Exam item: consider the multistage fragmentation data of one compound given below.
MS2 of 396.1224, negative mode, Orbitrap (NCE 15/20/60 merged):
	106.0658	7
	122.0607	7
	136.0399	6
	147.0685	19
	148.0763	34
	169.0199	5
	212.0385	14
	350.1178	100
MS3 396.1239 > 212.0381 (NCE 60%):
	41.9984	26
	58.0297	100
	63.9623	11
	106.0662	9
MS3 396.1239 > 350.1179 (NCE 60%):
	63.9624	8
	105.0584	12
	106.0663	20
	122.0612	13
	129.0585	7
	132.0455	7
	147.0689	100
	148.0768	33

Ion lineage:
C17H22N3O6S- -(C8H12N2O3)-> C9H10NO3S-
C17H22N3O6S- -(CH2O2)-> C16H20N3O4S-
- Note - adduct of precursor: [M+HCOO]-
- Assigned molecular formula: C16H21N3O4S
- Identify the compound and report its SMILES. Cc1ccc(S(=O)(=O)N2CCN(C3CC3)C(=O)C2)cc1NC(C)=O
